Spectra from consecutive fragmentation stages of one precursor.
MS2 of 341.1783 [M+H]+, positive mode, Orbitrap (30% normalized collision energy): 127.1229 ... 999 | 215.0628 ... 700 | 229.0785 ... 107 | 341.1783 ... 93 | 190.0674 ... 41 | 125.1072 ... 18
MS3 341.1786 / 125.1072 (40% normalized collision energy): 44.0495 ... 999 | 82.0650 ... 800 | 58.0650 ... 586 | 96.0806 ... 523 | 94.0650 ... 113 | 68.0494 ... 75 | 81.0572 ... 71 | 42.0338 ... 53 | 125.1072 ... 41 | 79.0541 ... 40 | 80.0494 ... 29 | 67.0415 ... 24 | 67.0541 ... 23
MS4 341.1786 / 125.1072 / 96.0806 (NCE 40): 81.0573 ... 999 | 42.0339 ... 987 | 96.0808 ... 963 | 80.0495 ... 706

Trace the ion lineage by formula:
C16H23F2N4O2+, minus C9H10F2N2O2 gives C7H13N2+, minus CH3N gives C6H10N+
Molecular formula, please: C16H22F2N4O2
2D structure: CN1CC2CN(C(=O)NCc3cc(OCC(F)F)ccn3)CC2C1
